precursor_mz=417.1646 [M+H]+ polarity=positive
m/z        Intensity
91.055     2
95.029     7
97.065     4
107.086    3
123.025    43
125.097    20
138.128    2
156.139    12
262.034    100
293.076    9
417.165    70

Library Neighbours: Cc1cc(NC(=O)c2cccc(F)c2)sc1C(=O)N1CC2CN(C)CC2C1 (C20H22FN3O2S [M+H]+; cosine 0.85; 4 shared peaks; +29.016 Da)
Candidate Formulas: C22H25FN2O3S (+0.8 ppm), C20H27F2O5P (+2.2 ppm), C19H29O8P (-6.4 ppm); 168 CHNOPSFCl formulas within 10 ppm
Formula: C22H25FN2O3S
Fragments: 262.034 C13H9FNO2S+; 125.097 C8H13O+; 123.025 C7H4FO+
Smiles: c1(C(=O)Nc2cc(C)c(C(=O)N(C)C3C4CCOC4C3(C)C)s2)cccc(F)c1
Instrument: Bruker timsTOF Pro 2
Collision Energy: stepped 20/40/60 eV
Ccs: 204.8
